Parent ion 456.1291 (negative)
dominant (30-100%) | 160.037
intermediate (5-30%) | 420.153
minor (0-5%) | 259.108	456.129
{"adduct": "[M+Cl]-", "candidate_formulas": "C21H25ClF5N (+0.3 ppm), C21H28ClN3O2S (+1.5 ppm), C20H30Cl2FNO3 (+2.4 ppm), C19H30ClFNO4P (+2.8 ppm), C21H22F3N3O3 (-3.9 ppm); 80 CHNOPSFCl formulas within 5 ppm", "formula": "C21H22F3N3O3", "rdbe": "11", "groups": "lactam; urea; benzene ring; trifluoromethyl", "smiles": "CCOc1ccc(N2CC(CNC(=O)Nc3ccc(C(F)(F)F)cc3)CC2=O)cc1", "instrument": "Orbitrap ID-X", "collision_energy": "merged NCE 20/30/60"}
